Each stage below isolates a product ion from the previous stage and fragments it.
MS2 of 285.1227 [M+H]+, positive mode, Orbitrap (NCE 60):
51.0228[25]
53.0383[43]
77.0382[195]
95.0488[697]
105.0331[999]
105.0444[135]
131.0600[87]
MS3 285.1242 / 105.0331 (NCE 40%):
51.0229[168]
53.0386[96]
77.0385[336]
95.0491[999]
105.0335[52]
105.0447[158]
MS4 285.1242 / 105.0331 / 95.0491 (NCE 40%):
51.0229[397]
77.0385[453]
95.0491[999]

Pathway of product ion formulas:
C16H17N2O3+, minus C9H12N2O2 gives C7H5O+
Question: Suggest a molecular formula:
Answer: C16H16N2O3
Question: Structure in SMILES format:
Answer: COCC(=O)Nc1ccccc1NC(=O)c1ccccc1
Question: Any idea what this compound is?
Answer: N-[2-(2-methoxyacetamido)phenyl]benzamide
